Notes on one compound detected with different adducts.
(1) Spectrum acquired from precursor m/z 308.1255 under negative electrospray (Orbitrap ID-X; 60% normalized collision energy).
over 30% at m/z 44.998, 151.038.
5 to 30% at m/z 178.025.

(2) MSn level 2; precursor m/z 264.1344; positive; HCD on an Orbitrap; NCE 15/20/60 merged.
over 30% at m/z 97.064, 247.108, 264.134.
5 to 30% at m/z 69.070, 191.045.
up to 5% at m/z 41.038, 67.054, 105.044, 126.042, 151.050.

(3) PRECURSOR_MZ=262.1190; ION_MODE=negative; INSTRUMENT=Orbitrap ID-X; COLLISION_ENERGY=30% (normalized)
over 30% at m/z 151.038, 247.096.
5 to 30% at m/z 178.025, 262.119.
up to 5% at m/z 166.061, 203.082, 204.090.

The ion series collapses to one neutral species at 263.1273 from 308.1255 as [M+HCOO]-; 263.1271 from 264.1344 as [M+H]+; 263.1263 from 262.1190 as [M-H]-.
Q: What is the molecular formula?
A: C13H17N3O3
Q: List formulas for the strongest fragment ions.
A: from the [M+HCOO]- precursor, 151.038 C6H5N3O2-
Q: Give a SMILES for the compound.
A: N(C(=O)C1CC1(C)C)c1cnc(OC)c(C(N)=O)c1
